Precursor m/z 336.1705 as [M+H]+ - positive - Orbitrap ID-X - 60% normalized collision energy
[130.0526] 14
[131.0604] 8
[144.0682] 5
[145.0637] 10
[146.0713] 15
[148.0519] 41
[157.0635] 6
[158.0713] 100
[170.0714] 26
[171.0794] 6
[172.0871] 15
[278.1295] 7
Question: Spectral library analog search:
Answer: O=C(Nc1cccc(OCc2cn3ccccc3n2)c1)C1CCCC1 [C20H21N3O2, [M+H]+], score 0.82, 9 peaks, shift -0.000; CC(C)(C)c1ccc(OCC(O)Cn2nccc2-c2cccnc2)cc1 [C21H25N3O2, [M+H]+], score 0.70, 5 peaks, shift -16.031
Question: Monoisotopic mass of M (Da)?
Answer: 335.1634
Question: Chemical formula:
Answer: C20H21N3O2
Question: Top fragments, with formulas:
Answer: 278.1295 C17H16N3O+, 172.0871 C10H10N3+, 170.0714 C10H8N3+, 158.0713 C9H8N3+, 148.0519 C9H8O2+, 146.0713 C8H8N3+, 131.0604 C8H7N2+, 130.0526 C8H6N2+
Question: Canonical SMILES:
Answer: COc1cccc(C2CCN(c3ncnc4ccccc34)C2)c1OC
